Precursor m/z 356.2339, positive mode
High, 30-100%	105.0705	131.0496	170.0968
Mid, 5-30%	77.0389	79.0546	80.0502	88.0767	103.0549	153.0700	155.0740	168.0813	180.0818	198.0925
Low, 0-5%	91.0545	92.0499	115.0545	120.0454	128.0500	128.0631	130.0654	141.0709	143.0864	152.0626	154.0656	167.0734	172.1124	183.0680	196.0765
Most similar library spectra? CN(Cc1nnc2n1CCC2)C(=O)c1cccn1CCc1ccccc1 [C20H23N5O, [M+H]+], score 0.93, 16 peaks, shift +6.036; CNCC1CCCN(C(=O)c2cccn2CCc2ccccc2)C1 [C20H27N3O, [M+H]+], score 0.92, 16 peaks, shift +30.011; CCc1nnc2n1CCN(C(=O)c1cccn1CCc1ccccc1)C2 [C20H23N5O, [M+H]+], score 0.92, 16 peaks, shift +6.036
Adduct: [M+H]+
Provide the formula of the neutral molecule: C21H29N3O2
Annotate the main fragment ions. 170.0968 C12H12N+; 168.0813 C12H10N+; 105.0705 C8H9+
Substructure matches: amide; tertiary amine; benzene ring; morpholine
Compound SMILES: CC(C)(CNC(=O)c1cccn1CCc1ccccc1)N1CCOCC1
Name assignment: N-[2-methyl-2-(morpholin-4-yl)propyl]-1-(2-phenylethyl)-1H-pyrrole-2-carboxamide
MS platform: Bruker timsTOF Pro 2
Which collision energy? 60 eV
Collision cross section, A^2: 181.1
